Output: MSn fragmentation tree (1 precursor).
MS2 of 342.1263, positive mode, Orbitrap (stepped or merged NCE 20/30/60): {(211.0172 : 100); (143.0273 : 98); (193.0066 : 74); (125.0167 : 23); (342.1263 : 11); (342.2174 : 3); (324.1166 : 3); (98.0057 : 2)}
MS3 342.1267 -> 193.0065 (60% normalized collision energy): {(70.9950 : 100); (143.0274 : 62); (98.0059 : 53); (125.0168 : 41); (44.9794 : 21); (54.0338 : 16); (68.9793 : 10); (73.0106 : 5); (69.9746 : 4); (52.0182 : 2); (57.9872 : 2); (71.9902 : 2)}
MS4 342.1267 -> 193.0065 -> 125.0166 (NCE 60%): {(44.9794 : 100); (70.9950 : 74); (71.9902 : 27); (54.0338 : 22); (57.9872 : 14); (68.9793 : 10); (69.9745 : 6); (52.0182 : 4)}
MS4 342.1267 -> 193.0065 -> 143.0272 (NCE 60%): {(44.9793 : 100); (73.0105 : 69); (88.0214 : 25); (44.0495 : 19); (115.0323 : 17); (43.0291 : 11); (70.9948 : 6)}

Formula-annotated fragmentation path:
C18H20N3O2S+ -(C10H15N)-> C8H5N2O2S+ -(C3O2)-> C5H5N2S+
1. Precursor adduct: [M+H]+
2. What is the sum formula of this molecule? C18H19N3O2S
3. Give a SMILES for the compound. CCCCc1ccc(NC(=O)c2cnc3scc(C)n3c2=O)cc1
